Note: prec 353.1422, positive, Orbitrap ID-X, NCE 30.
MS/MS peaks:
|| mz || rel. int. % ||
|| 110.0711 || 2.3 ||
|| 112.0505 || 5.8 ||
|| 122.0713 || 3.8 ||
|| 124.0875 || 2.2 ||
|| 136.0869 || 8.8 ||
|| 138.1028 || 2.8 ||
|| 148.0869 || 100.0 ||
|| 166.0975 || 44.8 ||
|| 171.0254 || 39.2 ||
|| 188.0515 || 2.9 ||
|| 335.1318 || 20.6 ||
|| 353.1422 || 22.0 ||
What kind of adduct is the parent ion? [M+H]+. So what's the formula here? C16H18F2N4O3. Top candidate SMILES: COc1ccc(F)c(C(=O)NCC2CCC(c3n[nH]c(C)n3)O2)c1F.
